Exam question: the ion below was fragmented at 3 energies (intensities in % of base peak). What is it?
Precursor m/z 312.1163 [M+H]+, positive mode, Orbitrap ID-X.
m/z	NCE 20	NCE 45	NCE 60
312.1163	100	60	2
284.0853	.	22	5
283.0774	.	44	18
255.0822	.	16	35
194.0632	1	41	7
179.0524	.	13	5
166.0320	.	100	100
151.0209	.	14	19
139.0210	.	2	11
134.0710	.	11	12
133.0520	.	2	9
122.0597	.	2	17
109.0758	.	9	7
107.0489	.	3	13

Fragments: 284.0853 C15H14N3OS+, 283.0774 C15H13N3OS+, 107.0489 C7H7O+
Formula: C17H17N3OS
Smiles: CCOc1ccc(-c2csc(Nc3cc(C)ccn3)n2)cc1
